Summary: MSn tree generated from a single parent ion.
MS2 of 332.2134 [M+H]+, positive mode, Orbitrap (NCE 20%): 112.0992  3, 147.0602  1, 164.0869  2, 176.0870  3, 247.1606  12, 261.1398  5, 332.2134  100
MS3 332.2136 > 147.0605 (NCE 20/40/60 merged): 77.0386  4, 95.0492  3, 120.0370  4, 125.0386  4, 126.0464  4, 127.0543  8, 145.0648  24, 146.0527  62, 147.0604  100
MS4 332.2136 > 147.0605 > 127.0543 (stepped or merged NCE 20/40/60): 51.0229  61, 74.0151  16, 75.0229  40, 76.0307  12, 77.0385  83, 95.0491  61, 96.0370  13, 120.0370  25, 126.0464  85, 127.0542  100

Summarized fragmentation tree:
C19H27FN3O+ -(C9H19N3O)-> C10H8F+ -(FH)-> C10H7+
1. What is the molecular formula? C19H26FN3O
2. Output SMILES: c1(F)ccc(C(C(=O)NC2CC2)N2CCC(N3CCCC3)C2)cc1
